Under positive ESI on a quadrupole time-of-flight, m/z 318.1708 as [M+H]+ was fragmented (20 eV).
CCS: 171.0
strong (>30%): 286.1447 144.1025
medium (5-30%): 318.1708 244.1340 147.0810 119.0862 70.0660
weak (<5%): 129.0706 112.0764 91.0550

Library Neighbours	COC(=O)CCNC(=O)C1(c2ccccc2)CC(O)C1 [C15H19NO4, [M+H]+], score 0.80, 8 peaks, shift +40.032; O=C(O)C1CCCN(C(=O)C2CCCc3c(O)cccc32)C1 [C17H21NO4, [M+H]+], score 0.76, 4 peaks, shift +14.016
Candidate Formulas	C11H23N7O2S (+0.4 ppm), C15H24FNO5 (-1.0 ppm), C18H23NO4 (+2.6 ppm), C12H25F2NO6 (-4.6 ppm), C15H27NO4S (-8.1 ppm); 25 CHNOPSFCl formulas within 10 ppm
Formula	C18H23NO4
Diagnostic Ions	70.0660 = pyrrolinium (proline/pyrrolidine immonium)
Smiles	c1ccccc1C1(C(=O)N2CCCC2CC(=O)OC)CC(O)C1
